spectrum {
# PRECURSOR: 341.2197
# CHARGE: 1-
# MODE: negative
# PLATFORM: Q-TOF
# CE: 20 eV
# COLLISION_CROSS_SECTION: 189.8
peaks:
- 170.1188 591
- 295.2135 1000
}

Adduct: [M+HCOO]-
Candidate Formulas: C15H28N4O2 (+0.9 ppm), C8H28N10S (-1.4 ppm), C10H29ClN8 (+3.8 ppm), C8H25FN10O (+6.1 ppm); 7 CHNOPSFCl formulas within 10 ppm
Formula: C15H28N4O2
Precursor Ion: C16H29N4O4-
Fragments: 295.2135 C15H27N4O2-, 170.1188 C9H16NO2-
Smiles: CCCn1cc(NC(=O)NCC(C)(O)CCC(C)C)cn1
Name: 3-(2-hydroxy-2,5-dimethylhexyl)-1-(1-propyl-1H-pyrazol-4-yl)urea
